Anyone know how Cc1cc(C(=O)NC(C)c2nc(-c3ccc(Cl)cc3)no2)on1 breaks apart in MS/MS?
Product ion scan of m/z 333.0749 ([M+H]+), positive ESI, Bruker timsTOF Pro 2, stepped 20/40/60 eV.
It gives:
1) 153.067 / 100 <C7H9N2O2+>
2) 110.024 / 92 <C5H4NO2+>
3) 82.029 / 22 <C4H4NO+>
4) 153.022 / 7 <C7H6ClN2+>
5) 138.011 / 3
6) 111.000 / 3 <C6H4Cl+>
CCS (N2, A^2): 179.4
